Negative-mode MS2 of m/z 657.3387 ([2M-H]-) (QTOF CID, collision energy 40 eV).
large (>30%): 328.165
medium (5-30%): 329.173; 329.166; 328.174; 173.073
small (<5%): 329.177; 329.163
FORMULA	C18H23N3O3
FRAGMENTS	328.165 C18H22N3O3-; 173.073 C10H9N2O-
RDBE	9
GROUPS	urea, benzene ring, pyridine
SMILES	O=C(NCCC1CCCCO1)NCc1cc(=O)[nH]c2ccccc12
NAME	3-[2-(oxan-2-yl)ethyl]-1-[(2-oxo-1,2-dihydroquinolin-4-yl)methyl]urea
